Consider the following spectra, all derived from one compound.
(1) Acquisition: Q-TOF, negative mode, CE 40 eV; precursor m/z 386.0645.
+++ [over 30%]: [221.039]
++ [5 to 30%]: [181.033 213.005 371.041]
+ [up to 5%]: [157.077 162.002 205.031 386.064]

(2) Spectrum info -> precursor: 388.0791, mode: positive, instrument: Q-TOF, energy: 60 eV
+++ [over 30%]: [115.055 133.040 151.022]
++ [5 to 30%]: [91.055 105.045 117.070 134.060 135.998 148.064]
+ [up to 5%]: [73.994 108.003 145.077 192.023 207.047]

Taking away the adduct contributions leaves 387.0718 from 386.0645 as [M-H]-, 387.0718 from 388.0791 as [M+H]+.
Q: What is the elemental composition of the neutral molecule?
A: C18H17N3O3S2
Q: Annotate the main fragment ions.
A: from the [M+H]+ precursor, 151.022 C8H7OS+; 117.070 C9H9+; 115.055 C9H7+; 108.003 C6H4S+; 91.055 C7H7+
Q: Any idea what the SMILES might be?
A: COc1ccc(-c2nnc(NS(=O)(=O)c3ccc4c(c3)CCC4)s2)cc1
